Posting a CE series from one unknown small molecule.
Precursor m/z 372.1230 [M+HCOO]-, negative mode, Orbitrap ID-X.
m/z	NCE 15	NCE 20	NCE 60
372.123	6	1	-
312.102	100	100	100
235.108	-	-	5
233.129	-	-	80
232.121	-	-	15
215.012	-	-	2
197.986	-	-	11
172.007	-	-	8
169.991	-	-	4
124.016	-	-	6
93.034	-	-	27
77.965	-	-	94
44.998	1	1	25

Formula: C14H21N3O4S
Smiles: COc1ccc(S(N)(=O)=O)cc1C(=O)NC1CCN(C)CC1
